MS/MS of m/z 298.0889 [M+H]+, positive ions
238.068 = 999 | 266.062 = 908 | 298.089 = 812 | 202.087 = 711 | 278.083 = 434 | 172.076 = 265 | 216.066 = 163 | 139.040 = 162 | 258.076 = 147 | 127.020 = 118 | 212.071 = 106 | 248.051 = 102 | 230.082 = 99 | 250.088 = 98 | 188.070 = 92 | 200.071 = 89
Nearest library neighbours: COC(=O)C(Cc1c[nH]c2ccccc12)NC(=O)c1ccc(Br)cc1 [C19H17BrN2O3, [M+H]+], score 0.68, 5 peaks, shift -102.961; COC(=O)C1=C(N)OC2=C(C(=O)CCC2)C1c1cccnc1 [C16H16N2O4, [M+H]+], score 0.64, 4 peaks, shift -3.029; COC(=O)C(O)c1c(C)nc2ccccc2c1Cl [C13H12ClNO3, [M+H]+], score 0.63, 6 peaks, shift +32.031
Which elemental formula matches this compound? C14H13F2NO4
Precursor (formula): C14H14F2NO4+
Write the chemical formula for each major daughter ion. 266.062 C13H10F2NO3+; 238.068 C12H10F2NO2+; 202.087 C12H12NO2+
Neutral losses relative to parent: CH4O (methanol) to 266.062
Degree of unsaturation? 8
Give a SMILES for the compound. c1(NC(=O)c2ccc(COC)o2)cccc(OC(F)F)c1
Instrument: Bruker timsTOF Pro 2
CE: 20 eV
Collision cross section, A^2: 167.8
